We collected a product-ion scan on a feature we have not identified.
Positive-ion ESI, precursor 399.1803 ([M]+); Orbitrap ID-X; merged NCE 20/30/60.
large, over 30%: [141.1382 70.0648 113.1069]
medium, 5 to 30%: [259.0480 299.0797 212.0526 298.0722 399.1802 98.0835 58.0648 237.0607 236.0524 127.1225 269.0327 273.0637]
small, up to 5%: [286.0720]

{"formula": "C22H29N3S2", "smiles": "CCSc1ccc2c(c1)N(CCCN1CCN(C)CC1)c1ccccc1S2", "name": "thiethylperazine"}
